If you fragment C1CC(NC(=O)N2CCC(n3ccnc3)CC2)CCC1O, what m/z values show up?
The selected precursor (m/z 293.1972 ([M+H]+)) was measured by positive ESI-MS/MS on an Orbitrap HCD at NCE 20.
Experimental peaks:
DOMINANT (30-100%): 293.1971 / 84.0807
INTERMEDIATE (5-30%): 225.1598 / 69.0446
MINOR (0-5%): 56.0494
